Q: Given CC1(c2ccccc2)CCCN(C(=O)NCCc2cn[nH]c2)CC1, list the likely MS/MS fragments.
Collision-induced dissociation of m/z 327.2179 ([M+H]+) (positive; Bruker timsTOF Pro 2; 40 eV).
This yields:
{"ms2": [[105.070,100],[190.160,84],[91.055,57],[131.086,48],[117.070,34],[216.139,21],[145.102,21],[112.113,15],[95.061,14],[105.034,13],[174.128,12],[171.117,11],[143.086,8],[83.086,8],[129.070,8]]}
